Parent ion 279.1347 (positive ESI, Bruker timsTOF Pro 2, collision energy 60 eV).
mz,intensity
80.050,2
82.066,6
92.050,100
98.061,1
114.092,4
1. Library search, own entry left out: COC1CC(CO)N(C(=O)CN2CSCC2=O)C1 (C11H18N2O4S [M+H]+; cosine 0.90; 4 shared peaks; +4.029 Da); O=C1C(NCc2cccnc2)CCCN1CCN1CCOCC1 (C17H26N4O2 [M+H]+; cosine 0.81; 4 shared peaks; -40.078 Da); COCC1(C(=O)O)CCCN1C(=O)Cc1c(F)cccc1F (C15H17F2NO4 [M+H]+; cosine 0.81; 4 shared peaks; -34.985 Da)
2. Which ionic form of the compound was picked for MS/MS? [M+H]+
3. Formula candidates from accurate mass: C14H18N2O4 (+2.8 ppm), C12H20F2N2OS (+3.5 ppm), C13H23ClO4 (-3.8 ppm), C8H19N6O3P (+6.5 ppm), C15H19FN2S (+7.6 ppm); 20 CHNOPSFCl formulas within 10 ppm
4. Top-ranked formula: C14H18N2O4
5. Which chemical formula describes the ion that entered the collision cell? C14H19N2O4+
6. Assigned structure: COCC1(C(=O)O)CCCN1C(=O)c1ncccc1C
